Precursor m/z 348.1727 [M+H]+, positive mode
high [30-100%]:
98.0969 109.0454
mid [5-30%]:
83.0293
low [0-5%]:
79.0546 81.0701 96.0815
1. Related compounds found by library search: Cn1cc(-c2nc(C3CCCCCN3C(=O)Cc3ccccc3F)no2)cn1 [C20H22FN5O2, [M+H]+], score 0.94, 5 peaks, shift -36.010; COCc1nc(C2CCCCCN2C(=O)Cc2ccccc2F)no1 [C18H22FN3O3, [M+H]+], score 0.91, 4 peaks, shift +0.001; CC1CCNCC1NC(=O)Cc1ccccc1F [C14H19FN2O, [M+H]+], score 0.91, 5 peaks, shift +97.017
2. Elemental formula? C18H22FN3O3
3. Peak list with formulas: 109.0454 C7H6F+; 98.0969 C6H12N+; 81.0701 C6H9+
4. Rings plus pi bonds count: 9
5. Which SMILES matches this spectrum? COCc1nc(C2CCCCCN2C(=O)Cc2cccc(F)c2)no1
6. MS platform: Bruker timsTOF Pro 2
7. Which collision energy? 60 eV
8. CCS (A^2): 178.2
